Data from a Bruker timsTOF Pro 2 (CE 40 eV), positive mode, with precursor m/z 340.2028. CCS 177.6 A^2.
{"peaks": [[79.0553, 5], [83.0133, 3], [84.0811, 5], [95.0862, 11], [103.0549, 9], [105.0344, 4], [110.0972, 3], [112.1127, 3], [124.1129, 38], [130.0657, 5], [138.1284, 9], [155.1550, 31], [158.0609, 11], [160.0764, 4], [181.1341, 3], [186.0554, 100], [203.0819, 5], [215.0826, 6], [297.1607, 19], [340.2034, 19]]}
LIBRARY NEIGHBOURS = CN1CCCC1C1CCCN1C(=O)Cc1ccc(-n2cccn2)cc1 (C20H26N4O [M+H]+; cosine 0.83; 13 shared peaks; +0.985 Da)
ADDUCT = [M+H]+
FORMULA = C20H25N3O2
PRECURSOR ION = C20H26N3O2+
FRAGMENTS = 297.1607 C18H21N2O2+; 215.0826 C12H11N2O2+; 186.0554 C11H8NO2+; 158.0609 C10H8NO+; 155.1550 C9H19N2+; 138.1284 C9H16N+; 124.1129 C8H14N+; 95.0862 C7H11+
GROUPS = amide, tertiary amine, benzene ring, pyrrolidine
SMILES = CN1CCCC1C1CCCN1C(=O)Cc1coc(-c2ccccc2)n1
